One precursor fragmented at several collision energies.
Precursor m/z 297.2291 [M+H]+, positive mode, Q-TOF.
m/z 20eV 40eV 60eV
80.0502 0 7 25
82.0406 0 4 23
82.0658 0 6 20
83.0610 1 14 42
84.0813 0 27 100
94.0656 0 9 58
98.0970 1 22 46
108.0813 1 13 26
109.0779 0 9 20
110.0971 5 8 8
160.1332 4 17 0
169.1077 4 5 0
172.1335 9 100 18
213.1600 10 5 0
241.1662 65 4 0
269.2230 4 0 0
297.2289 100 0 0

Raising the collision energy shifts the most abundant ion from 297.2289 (C15H29N4O2+) to 84.0813 (C5H10N+).
- Product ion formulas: 241.1662 C11H21N4O2+, 172.1335 C9H18NO2+, 160.1332 C8H18NO2+, 109.0779 C6H9N2+, 108.0813 C7H10N+, 98.0970 C6H12N+, 94.0656 C6H8N+, 84.0813 C5H10N+
- Write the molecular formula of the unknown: C15H28N4O2
- Elucidated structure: COCC1CN(Cc2cn(C(C)(C)C)nn2)CC(C)(C)O1
- Known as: 4-[(1-tert-butyl-1H-1,2,3-triazol-4-yl)methyl]-6-(methoxymethyl)-2,2-dimethylmorpholine
